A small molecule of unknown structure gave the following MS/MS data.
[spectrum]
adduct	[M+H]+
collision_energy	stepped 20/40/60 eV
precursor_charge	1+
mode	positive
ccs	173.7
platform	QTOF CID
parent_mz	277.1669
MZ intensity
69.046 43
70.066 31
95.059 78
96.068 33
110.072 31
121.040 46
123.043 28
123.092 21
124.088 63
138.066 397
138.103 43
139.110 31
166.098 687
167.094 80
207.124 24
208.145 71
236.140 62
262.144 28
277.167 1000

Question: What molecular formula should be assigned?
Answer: C14H20N4O2
Question: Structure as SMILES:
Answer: CCn1nc(C)c(NC(=O)c2cc(C(C)C)on2)c1C
